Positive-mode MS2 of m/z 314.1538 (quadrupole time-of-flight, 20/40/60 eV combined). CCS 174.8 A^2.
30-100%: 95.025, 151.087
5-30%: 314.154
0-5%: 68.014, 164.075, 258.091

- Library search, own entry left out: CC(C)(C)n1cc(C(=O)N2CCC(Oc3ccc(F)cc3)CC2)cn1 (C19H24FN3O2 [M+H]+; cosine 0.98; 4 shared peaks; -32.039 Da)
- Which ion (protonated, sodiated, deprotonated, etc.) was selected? [M+H]+
- What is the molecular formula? C14H23N3O3S
- Label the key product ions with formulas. 258.091 C10H16N3O3S+; 164.075 C6H14NO2S+; 151.087 C8H11N2O+; 95.025 C4H3N2O+
- Deduced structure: CC(C)Cn1cc(C(=O)N2CCC(C)S(=O)(=O)CC2)cn1
